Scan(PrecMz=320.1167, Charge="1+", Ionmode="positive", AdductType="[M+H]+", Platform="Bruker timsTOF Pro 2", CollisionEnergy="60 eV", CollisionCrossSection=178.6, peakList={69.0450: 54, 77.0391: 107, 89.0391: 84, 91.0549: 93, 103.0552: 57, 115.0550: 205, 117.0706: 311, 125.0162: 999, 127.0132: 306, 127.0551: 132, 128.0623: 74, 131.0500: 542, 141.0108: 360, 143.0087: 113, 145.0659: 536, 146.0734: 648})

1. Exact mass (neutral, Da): 319.1088
2. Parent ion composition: C16H19ClN3O2+
3. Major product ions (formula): 145.0659 C10H9O+; 141.0108 C7H6ClO+; 131.0500 C9H7O+; 127.0551 C10H7+; 125.0162 C7H6Cl+; 117.0706 C9H9+; 115.0550 C9H7+; 77.0391 C6H5+
4. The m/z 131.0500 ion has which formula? C9H7O+
5. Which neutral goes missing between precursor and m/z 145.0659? C6H10ClN3O
6. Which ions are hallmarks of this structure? 125.0162 = chlorobenzyl, 91.0549 = benzyl/tropylium, 77.0391 = phenyl
7. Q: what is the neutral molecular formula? C16H18ClN3O2
8. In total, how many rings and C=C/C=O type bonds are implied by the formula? 9
9. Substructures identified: amide, benzene ring, pyrazole, aryl chloride
10. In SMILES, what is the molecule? O=C(CCn1cccn1)NC1CCCOc2cc(Cl)ccc21
